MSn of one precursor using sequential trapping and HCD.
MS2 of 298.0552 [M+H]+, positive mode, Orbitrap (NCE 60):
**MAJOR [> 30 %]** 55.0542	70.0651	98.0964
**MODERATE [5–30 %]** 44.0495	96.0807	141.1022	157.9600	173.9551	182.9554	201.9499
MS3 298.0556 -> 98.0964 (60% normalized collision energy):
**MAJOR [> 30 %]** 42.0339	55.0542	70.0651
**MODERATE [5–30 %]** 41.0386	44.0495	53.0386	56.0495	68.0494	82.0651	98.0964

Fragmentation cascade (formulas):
C12H17BrN3O+ -(C6H5BrN2O)-> C6H12N+
Question: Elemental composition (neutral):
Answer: C12H16BrN3O
Question: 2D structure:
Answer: CN1CCC(NC(=O)c2ncccc2Br)CC1
